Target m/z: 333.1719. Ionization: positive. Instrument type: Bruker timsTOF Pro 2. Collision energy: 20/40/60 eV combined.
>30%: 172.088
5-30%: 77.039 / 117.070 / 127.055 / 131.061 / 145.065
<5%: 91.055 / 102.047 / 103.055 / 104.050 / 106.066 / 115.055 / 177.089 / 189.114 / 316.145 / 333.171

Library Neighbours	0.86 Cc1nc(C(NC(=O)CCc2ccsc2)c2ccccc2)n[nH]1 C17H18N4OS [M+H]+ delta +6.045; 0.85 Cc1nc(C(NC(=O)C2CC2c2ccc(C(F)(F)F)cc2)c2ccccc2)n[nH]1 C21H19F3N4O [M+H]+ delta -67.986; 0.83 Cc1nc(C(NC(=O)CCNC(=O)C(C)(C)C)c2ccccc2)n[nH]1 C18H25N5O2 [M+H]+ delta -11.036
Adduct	[M+H]+
Neutral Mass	332.1637
Formula	C20H20N4O
Precursor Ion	C20H21N4O+
Fragments	172.088 C10H10N3+, 145.065 C10H9O+, 127.055 C10H7+, 117.070 C9H9+, 115.055 C9H7+, 104.050 C7H6N+, 103.055 C8H7+, 77.039 C6H5+
Diagnostic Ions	91.055 = benzyl/tropylium, 77.039 = phenyl
Groups	amide; benzene ring
Name	N-[(5-methyl-1H-1,2,4-triazol-3-yl)(phenyl)methyl]-2-phenylcyclopropane-1-carboxamide
Smiles	Cc1nc(C(NC(=O)C2CC2c2ccccc2)c2ccccc2)n[nH]1
